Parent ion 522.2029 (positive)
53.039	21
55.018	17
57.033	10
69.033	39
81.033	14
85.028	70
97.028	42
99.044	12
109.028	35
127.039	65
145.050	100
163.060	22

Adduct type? [M+NH4]+. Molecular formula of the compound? C18H32O16. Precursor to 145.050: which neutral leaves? C12H27NO12. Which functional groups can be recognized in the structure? alcohol; glycoside. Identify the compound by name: Melezitose. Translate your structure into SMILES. OCC1OC(OC2C(O)C(CO)OC2(CO)OC2OC(CO)C(O)C(O)C2O)C(O)C(O)C1O. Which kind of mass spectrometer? Orbitrap ID-X, MSn scans merged into one pseudo-MS2. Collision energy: merged NCE 15/20/40/60.
